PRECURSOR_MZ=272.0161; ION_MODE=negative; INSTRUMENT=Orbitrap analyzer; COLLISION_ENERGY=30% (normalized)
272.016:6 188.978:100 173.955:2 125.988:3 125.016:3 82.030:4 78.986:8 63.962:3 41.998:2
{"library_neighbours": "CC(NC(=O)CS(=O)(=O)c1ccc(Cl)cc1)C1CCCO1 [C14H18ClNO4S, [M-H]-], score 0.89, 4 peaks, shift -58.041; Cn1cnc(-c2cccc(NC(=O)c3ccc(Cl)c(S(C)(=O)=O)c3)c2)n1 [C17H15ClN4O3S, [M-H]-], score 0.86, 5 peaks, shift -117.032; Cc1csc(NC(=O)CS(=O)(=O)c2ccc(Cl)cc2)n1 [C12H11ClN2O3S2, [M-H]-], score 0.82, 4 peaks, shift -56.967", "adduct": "[M-H]-", "neutral_mass": "273.0226", "formula": "C11H12ClNO3S", "smiles": "CS(=O)(=O)c1cc(C(=O)NC2CC2)ccc1Cl", "name": "4-chloro-N-cyclopropyl-3-methanesulfonylbenzamide"}
